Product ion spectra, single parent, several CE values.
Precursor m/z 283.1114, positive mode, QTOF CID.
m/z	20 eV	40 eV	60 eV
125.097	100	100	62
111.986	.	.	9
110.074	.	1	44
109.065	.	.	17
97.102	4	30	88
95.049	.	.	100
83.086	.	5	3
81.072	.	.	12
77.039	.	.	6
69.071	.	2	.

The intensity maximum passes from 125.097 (C8H13O+) at low energy to 95.049 (C6H7O+) at high energy.
Adduct: [M+H]+
Fragments: 125.097 C8H13O+; 110.074 C7H10O+; 109.065 C7H9O+; 97.102 C7H13+; 95.049 C6H7O+; 81.072 C6H9+
Formula: C13H18N2O3S
Smiles: CC1(C)C(C(=O)NCc2nc(C(=O)O)cs2)C1(C)C
